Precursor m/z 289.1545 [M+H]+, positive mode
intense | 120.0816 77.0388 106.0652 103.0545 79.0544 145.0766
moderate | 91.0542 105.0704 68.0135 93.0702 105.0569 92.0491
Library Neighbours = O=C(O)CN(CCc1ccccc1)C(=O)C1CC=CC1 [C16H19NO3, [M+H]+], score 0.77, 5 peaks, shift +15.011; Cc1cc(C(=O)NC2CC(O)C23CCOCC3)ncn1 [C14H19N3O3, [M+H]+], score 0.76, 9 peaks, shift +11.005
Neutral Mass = 288.1474
Formula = C16H20N2O3
Fragments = 120.0816 C8H10N+; 106.0652 C7H8N+; 77.0388 C6H5+
Smiles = c1(NC(=O)c2cc(CCC(C)O)on2)ccc(C)cc1C
Instrument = Bruker timsTOF Pro 2
Collision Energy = 60 eV
Ccs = 174.4
